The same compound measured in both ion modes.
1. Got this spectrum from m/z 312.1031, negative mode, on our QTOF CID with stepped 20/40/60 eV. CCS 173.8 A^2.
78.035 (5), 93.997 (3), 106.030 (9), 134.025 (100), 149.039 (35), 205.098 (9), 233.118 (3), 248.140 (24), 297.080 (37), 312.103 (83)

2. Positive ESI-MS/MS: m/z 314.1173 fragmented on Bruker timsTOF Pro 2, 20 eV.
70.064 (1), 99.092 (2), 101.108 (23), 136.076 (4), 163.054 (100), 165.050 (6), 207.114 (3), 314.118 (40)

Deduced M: 313.1104 from 312.1031 as [M-H]-, 313.1100 from 314.1173 as [M+H]+.
- Molecular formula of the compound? C13H19N3O4S
- Annotate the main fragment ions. from the [M+H]+ precursor, 207.114 C11H15N2O2+; 136.076 C8H10NO+; 101.108 C5H13N2+
- Inferred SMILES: COc1ccc(NC(=O)CN2CCCN(C)S2(=O)=O)cc1
